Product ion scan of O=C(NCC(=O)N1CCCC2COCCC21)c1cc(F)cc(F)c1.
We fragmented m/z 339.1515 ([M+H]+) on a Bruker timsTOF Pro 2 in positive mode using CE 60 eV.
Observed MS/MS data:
# m/z	intensidade
70.0652	2
79.0545	4
81.0708	2
95.0861	2
96.0812	7
110.0964	3
113.0203	60
124.1130	4
141.0154	100
142.1232	9
